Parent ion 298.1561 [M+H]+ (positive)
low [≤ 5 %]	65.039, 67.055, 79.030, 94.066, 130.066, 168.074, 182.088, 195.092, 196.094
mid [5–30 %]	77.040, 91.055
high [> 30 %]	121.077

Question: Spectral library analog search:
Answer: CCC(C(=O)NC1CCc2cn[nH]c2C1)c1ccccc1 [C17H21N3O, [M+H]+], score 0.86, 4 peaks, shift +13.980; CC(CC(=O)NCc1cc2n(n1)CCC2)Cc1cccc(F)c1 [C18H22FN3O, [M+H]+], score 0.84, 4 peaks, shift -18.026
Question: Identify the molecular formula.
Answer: C17H19N3O2
Question: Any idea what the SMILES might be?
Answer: O=C(O)c1cccc2c1CCCN2Cc1cc2n(n1)CCC2
Question: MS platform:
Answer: Bruker timsTOF Pro 2
Question: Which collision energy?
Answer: 60 eV
Question: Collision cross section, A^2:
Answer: 171.7
